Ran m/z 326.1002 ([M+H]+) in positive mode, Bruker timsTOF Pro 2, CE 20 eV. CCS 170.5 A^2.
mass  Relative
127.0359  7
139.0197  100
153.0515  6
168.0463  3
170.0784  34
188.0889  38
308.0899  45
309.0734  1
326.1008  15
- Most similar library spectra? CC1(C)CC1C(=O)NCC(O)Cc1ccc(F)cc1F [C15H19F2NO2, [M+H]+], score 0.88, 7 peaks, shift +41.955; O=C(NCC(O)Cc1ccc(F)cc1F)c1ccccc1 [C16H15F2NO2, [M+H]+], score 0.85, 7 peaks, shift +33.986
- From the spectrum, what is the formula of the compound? C16H14F3NO3
- Anyone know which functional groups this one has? amide; phenol; alcohol; benzene ring; aryl fluoride
- Propose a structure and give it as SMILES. C(c1ccc(F)cc1F)C(O)CNC(=O)c1ccc(O)cc1F
